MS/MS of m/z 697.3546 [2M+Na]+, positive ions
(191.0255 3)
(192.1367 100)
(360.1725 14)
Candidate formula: C17H27N3O2S. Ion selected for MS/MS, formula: C34H54N6NaO4S2+. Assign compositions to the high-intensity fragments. 192.1367 C10H19NNaO+. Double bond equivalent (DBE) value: 6. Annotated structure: CCC(NC(=O)N1CCCC1C1CCCCC1O)c1nccs1. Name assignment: 2-(2-hydroxycyclohexyl)-N-[1-(1,3-thiazol-2-yl)propyl]pyrrolidine-1-carboxamide. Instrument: Bruker timsTOF Pro 2. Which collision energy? 60 eV. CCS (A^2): 261.5.
